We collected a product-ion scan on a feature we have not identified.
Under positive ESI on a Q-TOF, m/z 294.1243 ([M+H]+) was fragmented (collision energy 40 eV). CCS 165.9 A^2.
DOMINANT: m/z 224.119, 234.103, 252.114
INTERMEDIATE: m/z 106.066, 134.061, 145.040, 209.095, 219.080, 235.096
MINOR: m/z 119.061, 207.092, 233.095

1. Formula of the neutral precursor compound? C17H15N3O2
2. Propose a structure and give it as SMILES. CC(=O)Nc1cc(C)ccc1-c1nc2ccccc2nc1O
